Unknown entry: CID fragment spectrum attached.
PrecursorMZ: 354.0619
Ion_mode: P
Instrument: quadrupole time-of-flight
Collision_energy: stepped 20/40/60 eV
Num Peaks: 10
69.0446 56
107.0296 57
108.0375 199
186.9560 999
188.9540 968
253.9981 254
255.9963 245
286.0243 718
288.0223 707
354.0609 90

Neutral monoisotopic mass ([M+H]+): 354.0619 - 1.0073 = 353.0546 Da
Elemental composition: C15H17BrFN3O, +2.0 ppm, RDBE 8.
Fragment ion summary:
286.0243 C12H14BrFNO+, loss of C3H4N2
253.9981 C11H10BrFN+, loss of C4H8N2O
186.9560 C7H5BrF+, loss of C8H13N3O
108.0375 C7H5F+, loss of C8H13BrN3O
107.0296 C7H4F+, loss of C8H14BrN3O
The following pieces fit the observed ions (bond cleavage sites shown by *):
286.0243 *C1CC(OC)CN1Cc1cccc(Br)c1F
253.9981 *C1CC(*)N(Cc2cccc(Br)c2F)C1
186.9560 *Cc1cccc(Br)c1F
108.0375 *Cc1cccc(*)c1F
Confirmed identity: 2-[(2S,4R)-1-[(3-bromo-2-fluorophenyl)methyl]-4-methoxypyrrolidin-2-yl]-1H-imidazole, C15H17BrFN3O, COC1CC(c2ncc[nH]2)N(Cc2cccc(Br)c2F)C1
Spatial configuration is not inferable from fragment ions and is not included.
